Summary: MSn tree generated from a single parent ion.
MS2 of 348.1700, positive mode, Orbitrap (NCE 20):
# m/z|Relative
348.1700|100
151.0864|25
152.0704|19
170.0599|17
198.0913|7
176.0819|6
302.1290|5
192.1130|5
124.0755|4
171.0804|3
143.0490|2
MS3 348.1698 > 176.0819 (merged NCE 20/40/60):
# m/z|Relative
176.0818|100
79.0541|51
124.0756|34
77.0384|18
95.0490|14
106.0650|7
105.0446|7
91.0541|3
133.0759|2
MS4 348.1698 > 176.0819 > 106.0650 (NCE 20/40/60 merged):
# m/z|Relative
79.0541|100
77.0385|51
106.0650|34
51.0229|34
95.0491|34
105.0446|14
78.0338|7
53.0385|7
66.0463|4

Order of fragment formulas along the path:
C21H22N3O2+ -(C12H12O)-> C9H10N3O+ -(C2H2N2O)-> C7H8N+
Question: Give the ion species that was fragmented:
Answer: [M+H]+
Question: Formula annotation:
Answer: C21H21N3O2
Question: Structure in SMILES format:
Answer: CCOc1ccc2ccccc2c1C=NNC(=O)c1ccc(CC)cn1
